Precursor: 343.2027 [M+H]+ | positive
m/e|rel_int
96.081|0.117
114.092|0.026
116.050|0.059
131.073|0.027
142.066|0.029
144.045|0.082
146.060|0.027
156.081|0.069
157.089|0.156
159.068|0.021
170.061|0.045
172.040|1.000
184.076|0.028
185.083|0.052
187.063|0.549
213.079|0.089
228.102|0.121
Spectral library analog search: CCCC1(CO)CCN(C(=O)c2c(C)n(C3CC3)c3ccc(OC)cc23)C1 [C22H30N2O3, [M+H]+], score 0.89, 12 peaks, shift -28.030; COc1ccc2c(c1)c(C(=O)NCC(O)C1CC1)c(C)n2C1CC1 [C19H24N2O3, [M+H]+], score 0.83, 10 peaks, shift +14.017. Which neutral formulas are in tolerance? C11H28FN6O3P (+2.8 ppm), C20H26N2O3 (+3.2 ppm), C18H23FN6 (-4.1 ppm), C15H32F2N2S2 (-6.1 ppm), C10H30N8OS2 (-8.7 ppm); 38 CHNOPSFCl formulas within 10 ppm. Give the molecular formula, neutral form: C20H26N2O3. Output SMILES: COc1ccc2c(c1)c(C(=O)N(C)C1CCCC1O)c(C)n2C1CC1. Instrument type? Bruker timsTOF Pro 2. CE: 60 eV. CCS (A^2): 184.0.
